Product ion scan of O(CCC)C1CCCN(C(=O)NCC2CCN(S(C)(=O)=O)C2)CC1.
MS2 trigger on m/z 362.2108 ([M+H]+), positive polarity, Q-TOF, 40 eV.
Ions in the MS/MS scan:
79.055, 22 <C6H7+>
81.071, 78 <C6H9+>
86.097, 22 <C5H12N+>
88.040, 335
96.082, 38 <C6H10N+>
98.097, 886 <C6H12N+>
124.077, 141 <C7H10NO+>
127.088, 102 <C6H11N2O+>
130.087, 182
142.087, 999 <C7H12NO2+>
158.156, 30 <C9H20NO+>
160.044, 55 <C6H10NO2S+>
162.059, 65 <C6H12NO2S+>
184.134, 76 <C10H18NO2+>
205.065, 65
